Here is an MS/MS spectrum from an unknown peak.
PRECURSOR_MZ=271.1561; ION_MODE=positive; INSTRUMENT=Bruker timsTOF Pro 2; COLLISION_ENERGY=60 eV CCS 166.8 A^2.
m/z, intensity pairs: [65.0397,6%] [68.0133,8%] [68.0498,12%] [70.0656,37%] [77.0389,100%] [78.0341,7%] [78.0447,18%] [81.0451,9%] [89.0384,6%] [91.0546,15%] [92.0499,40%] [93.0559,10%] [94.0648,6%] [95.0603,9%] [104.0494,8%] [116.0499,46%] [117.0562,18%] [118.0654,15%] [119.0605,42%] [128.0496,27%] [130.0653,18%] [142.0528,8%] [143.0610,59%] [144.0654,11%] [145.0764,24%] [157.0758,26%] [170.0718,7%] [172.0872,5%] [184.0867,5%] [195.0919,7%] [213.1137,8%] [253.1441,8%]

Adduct [M+H]+ -> M = 271.1561 - 1.0073 = 270.1488 Da
10 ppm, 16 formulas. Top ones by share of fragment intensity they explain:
C12H19FN4O2 -1.4 ppm, 51%
C15H18N4O +2.8 ppm, 90%
C13H23N2O2P -3.3 ppm, 51%
C8H15FN10 +8.5 ppm, 87%
C12H22N4OS -9.7 ppm, 50%
Fragment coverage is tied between C15H18N4O and C8H15FN10; the assignment is C15H18N4O (+2.8 ppm, RDBE 9).
MS2 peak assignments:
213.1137 C12H13N4+, loss of C3H6O
145.0764 C9H9N2+, loss of C6H10N2O
143.0610 C9H7N2+, loss of C6H12N2O
119.0605 C7H7N2+, loss of C8H12N2O
95.0603 C5H7N2+, loss of C10H12N2O
92.0499 C6H6N+, loss of C9H13N3O
77.0389 C6H5+, loss of C9H14N4O; phenyl
70.0656 C4H8N+, loss of C11H11N3O; pyrrolinium (proline/pyrrolidine immonium)
68.0498 C4H6N+, loss of C11H13N3O
Substructures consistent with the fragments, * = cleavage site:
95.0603 *c1cc(*)nc(C)n1
92.0499 *Nc1ccccc1
77.0389 *c1ccccc1
70.0656 *C1CCN(*)C1
Formula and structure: C15H18N4O; Cc1nc(Nc2ccccc2)cc(N2CCC(O)C2)n1
